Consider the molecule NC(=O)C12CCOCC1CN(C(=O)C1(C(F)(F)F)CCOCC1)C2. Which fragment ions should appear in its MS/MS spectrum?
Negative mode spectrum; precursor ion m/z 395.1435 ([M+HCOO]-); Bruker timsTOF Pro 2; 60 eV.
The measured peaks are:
peak_mz    Abundance
=====================
122.0618   329
152.0732   28
165.0684   21
169.0961   28
195.0769   1000
349.1377   78
